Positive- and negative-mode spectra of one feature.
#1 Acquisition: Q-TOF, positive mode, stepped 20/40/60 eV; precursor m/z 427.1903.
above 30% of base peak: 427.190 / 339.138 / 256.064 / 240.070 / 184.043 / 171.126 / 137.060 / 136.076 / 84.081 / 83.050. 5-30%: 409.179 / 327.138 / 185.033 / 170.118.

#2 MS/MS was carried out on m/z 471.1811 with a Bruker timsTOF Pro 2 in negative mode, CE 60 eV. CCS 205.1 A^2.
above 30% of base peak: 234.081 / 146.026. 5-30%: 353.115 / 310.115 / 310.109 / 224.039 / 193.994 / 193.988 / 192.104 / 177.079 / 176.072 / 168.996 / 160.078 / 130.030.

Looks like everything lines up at 426.1830 from 427.1903 as [M+H]+; 426.1829 from 471.1811 as [M+HCOO]- neutral.
{"formula": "C20H30N2O6S", "fragments": "from the [M+HCOO]- precursor, 234.081 C9H16NO4S-, 192.104 C11H14NO2-, 176.072 C10H10NO2-, 168.996 C7H5O3S-, 160.078 C10H10NO-", "smiles": "CCC(=O)NCc1cc(S(=O)(=O)N2CC(C)(C)OC3(CCOC3)C2)ccc1OC"}
